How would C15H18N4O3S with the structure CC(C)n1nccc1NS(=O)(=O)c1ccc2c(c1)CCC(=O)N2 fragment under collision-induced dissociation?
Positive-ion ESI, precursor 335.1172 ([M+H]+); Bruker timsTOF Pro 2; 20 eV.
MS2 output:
Mass|Abund|Annotation
147.069|0.03|
148.076|0.04|C9H10NO+
170.000|0.05|C5H4N3O2S+
210.022|0.08|C9H8NO3S+
227.093|0.11|
293.071|1.00|C12H13N4O3S+
295.068|0.05|
335.117|0.22|C15H19N4O3S+
Collision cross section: 182.2
